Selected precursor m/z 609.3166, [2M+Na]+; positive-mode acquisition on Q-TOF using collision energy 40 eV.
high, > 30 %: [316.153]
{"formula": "C16H23NO4", "rdbe": "6"}
